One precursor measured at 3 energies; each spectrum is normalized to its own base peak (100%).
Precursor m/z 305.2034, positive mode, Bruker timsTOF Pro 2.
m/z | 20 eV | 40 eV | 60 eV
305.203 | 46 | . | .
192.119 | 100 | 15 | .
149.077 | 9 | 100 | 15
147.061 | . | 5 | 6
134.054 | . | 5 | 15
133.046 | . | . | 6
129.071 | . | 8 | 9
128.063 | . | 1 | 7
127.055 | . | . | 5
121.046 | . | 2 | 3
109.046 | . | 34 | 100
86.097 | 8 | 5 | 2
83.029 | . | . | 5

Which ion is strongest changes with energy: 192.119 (C12H15FN+) at the low end, 109.046 (C7H6F+) at the high end.
1. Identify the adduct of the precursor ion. [M+H]+
2. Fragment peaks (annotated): 192.119 C12H15FN+; 149.077 C10H10F+; 134.054 C9H7F+; 109.046 C7H6F+
3. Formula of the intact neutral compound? C18H25FN2O
4. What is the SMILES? CC(NC1CC(c2ccccc2F)C1)C(=O)N1CCCCC1
